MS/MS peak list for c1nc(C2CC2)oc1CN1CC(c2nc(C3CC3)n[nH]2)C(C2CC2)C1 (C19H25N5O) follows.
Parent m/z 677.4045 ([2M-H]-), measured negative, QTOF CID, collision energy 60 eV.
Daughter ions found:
Tall (> 30 %): 338.1983 | Medium (5–30 %): 174.1042 188.1194 215.1302 | Short (≤ 5 %): 217.1454
CCS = 272.7
